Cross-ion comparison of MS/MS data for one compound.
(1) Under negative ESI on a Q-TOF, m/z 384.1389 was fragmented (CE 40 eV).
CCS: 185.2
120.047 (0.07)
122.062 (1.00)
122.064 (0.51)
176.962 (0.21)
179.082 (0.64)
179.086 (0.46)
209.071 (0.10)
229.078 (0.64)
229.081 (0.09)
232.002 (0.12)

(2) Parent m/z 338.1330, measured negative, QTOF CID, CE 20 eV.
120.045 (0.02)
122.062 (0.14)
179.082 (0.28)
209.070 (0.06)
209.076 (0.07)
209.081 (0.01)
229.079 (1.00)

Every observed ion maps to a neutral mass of 339.1407 from 384.1389 as [M+HCOO]-; 339.1403 from 338.1330 as [M-H]-.
Which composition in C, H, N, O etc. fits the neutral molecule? C16H19F2N3O3
What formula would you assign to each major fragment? from the [M+HCOO]- precursor, 229.081 C10H11F2N2O2-, 179.082 C9H11N2O2-, 122.062 C7H8NO-
What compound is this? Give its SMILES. Cc1noc(C)c1CN(C)C(=O)NCc1cccc(OC(F)F)c1
